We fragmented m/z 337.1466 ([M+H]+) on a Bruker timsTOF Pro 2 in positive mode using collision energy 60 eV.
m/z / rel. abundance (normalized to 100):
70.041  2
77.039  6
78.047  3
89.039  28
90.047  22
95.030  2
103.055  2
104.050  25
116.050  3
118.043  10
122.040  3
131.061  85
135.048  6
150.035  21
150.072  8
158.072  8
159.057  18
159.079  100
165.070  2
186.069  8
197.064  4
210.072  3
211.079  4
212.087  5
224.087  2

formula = C19H17FN4O
smiles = Cc1cc(C(=O)N2CCCc3ccc(F)cc32)ccc1-n1cncn1
